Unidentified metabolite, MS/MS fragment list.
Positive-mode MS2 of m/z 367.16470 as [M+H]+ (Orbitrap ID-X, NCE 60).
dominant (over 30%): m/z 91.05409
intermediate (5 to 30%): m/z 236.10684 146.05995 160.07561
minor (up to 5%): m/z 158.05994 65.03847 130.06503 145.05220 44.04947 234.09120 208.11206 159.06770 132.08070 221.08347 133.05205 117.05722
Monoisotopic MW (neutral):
366.1580
What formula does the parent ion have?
C21H23N2O4+
Assigned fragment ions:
236.10684 C16H14NO+, 146.05995 C9H8NO+, 91.05409 C7H7+
Fragment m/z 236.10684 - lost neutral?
C5H9NO3
Which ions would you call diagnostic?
91.05409 = benzyl/tropylium
Which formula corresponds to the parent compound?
C21H22N2O4
Note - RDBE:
12
Identify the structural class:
Amino acids, peptides, and analogues
Structure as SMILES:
CC(NC(=O)CCn1ccc2ccc(OCc3ccccc3)cc21)C(=O)O
